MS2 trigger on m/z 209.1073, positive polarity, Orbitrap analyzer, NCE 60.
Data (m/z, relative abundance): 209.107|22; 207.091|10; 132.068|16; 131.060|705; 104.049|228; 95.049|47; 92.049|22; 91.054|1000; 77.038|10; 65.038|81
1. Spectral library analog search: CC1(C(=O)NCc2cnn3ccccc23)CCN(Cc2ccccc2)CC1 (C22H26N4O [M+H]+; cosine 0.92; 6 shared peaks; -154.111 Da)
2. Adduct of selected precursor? [M+H]+
3. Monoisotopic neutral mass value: 208.1000
4. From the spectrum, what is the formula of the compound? C14H12N2
5. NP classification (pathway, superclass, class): Alkaloids; Anthranilic acid alkaloids; Phenazine alkaloids
6. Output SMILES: c1ccc(Cc2nc3ccccc3[nH]2)cc1
7. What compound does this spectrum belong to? Bendazol
8. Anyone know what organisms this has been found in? Illicium verum
